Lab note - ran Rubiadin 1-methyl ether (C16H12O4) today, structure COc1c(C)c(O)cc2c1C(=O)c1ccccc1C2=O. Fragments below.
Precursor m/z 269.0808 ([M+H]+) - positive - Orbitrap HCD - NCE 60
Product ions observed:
-----
[152.0617, 35]
[180.0567, 48]
[181.0644, 22]
[197.0595, 47]
[198.0671, 24]
[199.0386, 22]
[208.0519, 35]
[225.0547, 28]
[226.0623, 68]
[236.0469, 22]
[253.0496, 36]
[254.0574, 100]
-----
